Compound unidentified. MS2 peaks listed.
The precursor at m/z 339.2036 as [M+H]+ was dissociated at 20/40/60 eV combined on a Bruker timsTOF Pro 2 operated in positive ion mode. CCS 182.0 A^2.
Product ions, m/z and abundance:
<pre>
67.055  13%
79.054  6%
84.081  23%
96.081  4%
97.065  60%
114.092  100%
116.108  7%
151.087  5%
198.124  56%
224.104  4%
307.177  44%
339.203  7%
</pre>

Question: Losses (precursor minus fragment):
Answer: CH4O (methanol) to 307.177
Question: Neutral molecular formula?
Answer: C16H26N4O4
Question: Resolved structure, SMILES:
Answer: COC1(CNC(=O)NC(c2nc(C)no2)C2CCOCC2)CCC1
